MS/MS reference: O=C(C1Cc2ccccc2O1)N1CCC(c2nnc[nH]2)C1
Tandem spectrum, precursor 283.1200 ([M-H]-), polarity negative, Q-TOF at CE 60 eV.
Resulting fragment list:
137.084 | 316 / 135.068 | 82 / 119.050 | 41 / 117.035 | 71 / 108.057 | 180 / 107.049 | 30 / 94.042 | 1000 / 81.034 | 44
CCS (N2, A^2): 170.9
